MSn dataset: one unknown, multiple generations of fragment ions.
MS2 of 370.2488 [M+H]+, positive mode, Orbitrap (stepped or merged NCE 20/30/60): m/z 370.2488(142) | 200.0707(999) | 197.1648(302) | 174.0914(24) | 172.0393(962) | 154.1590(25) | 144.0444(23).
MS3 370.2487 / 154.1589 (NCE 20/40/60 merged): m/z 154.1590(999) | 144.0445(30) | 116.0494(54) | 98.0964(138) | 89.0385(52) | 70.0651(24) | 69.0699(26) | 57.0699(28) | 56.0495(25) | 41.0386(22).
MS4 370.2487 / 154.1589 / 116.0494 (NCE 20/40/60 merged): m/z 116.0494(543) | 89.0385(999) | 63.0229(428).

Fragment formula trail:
C22H32N3O2+, minus C12H12N2O2 gives C10H20N+, minus C2H14 gives C8H6N+
formula: C22H31N3O2
name: Piboserod
smiles: CCCCN1CCC(CNC(=O)c2c3n(c4ccccc24)CCCO3)CC1
